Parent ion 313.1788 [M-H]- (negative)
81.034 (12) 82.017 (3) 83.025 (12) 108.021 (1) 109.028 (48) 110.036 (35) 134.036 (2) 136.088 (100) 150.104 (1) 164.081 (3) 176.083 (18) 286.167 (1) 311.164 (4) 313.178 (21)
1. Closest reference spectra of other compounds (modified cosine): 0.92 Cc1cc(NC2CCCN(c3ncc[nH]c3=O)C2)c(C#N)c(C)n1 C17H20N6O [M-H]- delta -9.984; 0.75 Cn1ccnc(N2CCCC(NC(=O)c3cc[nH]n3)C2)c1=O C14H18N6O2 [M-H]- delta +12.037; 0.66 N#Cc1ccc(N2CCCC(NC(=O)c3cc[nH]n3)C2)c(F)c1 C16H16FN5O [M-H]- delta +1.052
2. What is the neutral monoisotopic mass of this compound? 314.1855
3. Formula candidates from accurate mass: C18H25F3O (+1.0 ppm), C16H22N6O (+1.8 ppm), C16H30N2S2 (+3.3 ppm), C18H31ClS (+8.2 ppm), C13H26N6OS (-8.9 ppm); 23 CHNOPSFCl formulas within 10 ppm
4. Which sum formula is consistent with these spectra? C16H22N6O
5. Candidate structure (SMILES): CC(C)c1nccc(NC2CCCN(c3ncc[nH]c3=O)C2)n1
6. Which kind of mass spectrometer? Bruker timsTOF Pro 2
7. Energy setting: 40 eV
